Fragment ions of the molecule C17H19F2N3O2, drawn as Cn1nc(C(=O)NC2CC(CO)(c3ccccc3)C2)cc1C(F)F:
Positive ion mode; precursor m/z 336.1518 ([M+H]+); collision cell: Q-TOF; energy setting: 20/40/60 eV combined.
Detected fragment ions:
>30%: 91.0546 [C7H7+]; 159.0370 [C6H5F2N2O+]; 176.0637 [C6H8F2N3O+]
5-30%: 77.0389 [C6H5+]; 105.0338; 128.0624 [C5H7FN3+]; 143.0861 [C11H11+]; 336.1525 [C17H20F2N3O2+]
<5%: 65.0390 [C5H5+]; 115.0545 [C9H7+]; 117.0699 [C9H9+]; 127.0546 [C10H7+]; 131.0858 [C10H11+]
Collision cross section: 177.1
